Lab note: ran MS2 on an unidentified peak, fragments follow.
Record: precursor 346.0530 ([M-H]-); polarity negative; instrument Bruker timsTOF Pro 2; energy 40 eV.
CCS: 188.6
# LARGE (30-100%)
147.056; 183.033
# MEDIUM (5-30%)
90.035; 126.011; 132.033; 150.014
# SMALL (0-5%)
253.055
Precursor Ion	C15H13ClN5OS-
Formula	C15H14ClN5OS
Smiles	CNC(=O)c1ccc(NCc2nc(-c3cccs3)n[nH]2)cc1Cl
Name	2-chloro-N-methyl-4-({[3-(thiophen-2-yl)-1H-1,2,4-triazol-5-yl]methyl}amino)benzamide
